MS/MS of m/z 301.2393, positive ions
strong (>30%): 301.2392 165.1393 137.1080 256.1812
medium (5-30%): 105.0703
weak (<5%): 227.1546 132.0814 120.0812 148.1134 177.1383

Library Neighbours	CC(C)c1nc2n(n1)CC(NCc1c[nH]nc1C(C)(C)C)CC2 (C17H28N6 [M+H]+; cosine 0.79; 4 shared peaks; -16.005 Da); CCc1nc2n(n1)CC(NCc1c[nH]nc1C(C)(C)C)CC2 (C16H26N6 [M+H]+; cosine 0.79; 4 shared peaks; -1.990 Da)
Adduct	[M+H]+
Candidate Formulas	C15H29FN4O (-1.7 ppm), C18H28N4 (+2.1 ppm), C8H26F2N10 (+3.4 ppm), C17H32O4 (+6.5 ppm), C15H32N4S (-9.1 ppm); 6 CHNOPSFCl formulas within 10 ppm
Formula	C18H28N4
Fragments	256.1812 C16H22N3+, 165.1393 C10H17N2+, 137.1080 C8H13N2+
Rdbe	7
Smiles	C(C)(C)(C)c1n[nH]cc1CNCc1cccc(CN(C)C)c1
Name	[(3-tert-butyl-1H-pyrazol-4-yl)methyl]({3-[(dimethylamino)methyl]phenyl}methyl)amine
Instrument	Bruker timsTOF Pro 2
Collision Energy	20 eV
Ccs	168.4
